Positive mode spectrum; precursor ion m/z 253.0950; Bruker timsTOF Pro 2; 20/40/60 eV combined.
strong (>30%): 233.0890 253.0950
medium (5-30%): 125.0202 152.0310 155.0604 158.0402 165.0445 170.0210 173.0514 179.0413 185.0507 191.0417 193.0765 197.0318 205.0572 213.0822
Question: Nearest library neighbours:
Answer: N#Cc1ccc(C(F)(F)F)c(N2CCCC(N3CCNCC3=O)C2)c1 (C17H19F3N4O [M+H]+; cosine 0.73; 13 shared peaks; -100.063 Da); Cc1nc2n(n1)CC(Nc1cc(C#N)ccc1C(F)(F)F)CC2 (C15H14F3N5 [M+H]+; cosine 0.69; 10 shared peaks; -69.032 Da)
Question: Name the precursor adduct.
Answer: [M+H-H2O]+
Question: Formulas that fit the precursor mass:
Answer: C13H13F3N2O (+1.1 ppm), C6H10F4N8 (+6.8 ppm), C15H14N2O3 (-8.0 ppm), C10H22O4S2 (+8.7 ppm); 28 CHNOPSFCl formulas within 10 ppm
Question: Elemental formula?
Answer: C13H13F3N2O
Question: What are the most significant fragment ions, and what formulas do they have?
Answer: 233.0890 C13H11F2N2+, 213.0822 C13H10FN2+, 205.0572 C11H7F2N2+, 191.0417 C10H5F2N2+, 185.0507 C11H6FN2+, 170.0210 C8H3F3N+, 155.0604 C10H7N2+, 152.0310 C8H4F2N+
Question: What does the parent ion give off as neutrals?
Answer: FH (hydrogen fluoride) to 233.0890
Question: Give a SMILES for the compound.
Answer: N#Cc1cc(NC2CCCC2O)ccc1C(F)(F)F
